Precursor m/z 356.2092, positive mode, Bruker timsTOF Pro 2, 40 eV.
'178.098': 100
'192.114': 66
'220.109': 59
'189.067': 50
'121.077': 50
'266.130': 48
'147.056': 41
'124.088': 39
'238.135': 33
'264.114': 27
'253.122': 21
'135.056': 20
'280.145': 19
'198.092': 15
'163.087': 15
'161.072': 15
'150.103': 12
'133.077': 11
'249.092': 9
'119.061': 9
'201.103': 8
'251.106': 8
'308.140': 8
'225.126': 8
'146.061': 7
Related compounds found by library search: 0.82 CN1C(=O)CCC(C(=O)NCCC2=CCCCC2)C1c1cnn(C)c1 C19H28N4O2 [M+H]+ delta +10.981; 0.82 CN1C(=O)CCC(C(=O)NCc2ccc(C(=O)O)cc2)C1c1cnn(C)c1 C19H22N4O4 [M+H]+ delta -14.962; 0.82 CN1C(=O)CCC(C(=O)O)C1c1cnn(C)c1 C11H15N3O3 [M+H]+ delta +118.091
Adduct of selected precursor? [M+H]+
State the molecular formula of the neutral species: C19H25N5O2
Parent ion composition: C19H26N5O2+
Interpreted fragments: 220.109 C11H14N3O2+, 192.114 C10H14N3O+, 189.067 C10H9N2O2+, 178.098 C9H12N3O+, 121.077 C7H9N2+
SMILES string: Cc1cc(CN)cc(NC(=O)C2CCC(=O)N(C)C2c2cnn(C)c2)c1
